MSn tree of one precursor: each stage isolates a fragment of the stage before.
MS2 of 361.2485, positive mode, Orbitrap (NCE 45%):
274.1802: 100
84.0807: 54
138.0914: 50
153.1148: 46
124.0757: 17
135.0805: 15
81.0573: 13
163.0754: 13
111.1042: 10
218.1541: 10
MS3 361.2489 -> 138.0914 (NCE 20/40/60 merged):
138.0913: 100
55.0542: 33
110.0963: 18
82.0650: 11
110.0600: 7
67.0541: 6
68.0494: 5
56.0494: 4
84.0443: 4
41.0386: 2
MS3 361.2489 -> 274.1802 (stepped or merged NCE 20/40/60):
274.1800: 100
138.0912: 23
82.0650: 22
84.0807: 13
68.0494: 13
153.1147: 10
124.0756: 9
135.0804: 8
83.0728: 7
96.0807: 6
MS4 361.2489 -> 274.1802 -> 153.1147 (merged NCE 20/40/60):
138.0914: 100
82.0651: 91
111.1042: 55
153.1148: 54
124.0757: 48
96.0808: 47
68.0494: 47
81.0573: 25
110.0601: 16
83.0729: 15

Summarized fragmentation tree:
C21H33N2O3+ -(C13H21NO2)-> C8H12NO+
C21H33N2O3+ -(C4H9NO)-> C17H24NO2+ -(C8H9O)-> C9H15NO+
ADDUCT: [M+H]+
FORMULA: C21H32N2O3
CLASS: N-acylpiperidines
SMILES: Cc1cc(C)cc(OCC(=O)N2CCCCC2CCN2CCOCC2)c1
